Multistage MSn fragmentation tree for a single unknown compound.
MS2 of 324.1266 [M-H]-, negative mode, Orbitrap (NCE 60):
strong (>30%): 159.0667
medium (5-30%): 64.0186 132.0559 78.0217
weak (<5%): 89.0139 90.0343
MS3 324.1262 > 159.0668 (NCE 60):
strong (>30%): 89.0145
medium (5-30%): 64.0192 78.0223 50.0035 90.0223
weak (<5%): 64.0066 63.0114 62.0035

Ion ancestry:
C17H15FN5O- -(C9H8FNO)-> C8H7N4-
What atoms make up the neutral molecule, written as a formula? C17H16FN5O. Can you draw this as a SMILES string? N(CCc1ccc(F)cc1)C(=O)c1ccc2nnc(C3CC3)n2n1.
